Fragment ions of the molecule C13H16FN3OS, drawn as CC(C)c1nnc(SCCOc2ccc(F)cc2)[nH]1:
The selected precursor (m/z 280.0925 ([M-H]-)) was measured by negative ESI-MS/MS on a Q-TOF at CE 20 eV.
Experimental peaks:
mz,intensity
111.026,100
142.046,3
168.060,26
